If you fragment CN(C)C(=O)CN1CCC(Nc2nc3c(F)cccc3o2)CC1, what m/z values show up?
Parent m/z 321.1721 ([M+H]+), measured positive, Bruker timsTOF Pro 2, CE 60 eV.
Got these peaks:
80.0504;0.06 | 81.0584;0.08 | 83.0301;0.06 | 94.0657;0.11 "C6H8N+" | 96.0814;0.70 "C6H10N+" | 106.0288;0.05 | 108.0250;0.05 "C6H3FN+" | 111.0248;0.11 | 152.0514;0.26 | 153.0467;0.91 "C7H6FN2O+" | 164.0513;0.08 "C9H7FNO+" | 165.0464;0.32 "C8H6FN2O+" | 177.0462;0.34 "C9H6FN2O+" | 188.0516;0.13 "C11H7FNO+" | 191.0620;0.06 "C10H8FN2O+" | 205.0778;1.00 "C11H10FN2O+"
